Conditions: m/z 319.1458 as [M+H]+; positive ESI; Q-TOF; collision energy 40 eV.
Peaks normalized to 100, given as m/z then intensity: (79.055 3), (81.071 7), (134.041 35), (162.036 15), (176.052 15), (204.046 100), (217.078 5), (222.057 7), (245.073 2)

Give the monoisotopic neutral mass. 318.1380
Annotation, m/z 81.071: C6H9+
What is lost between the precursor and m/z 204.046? C6H13NO
Give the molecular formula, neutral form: C17H19FN2O3
Groups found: amide; benzene ring; aryl fluoride
Inferred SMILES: Cc1oc(-c2ccccc2F)nc1C(=O)NC1COC(C)(C)C1
Which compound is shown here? N-(5,5-dimethyloxolan-3-yl)-2-(2-fluorophenyl)-5-methyl-1,3-oxazole-4-carboxamide
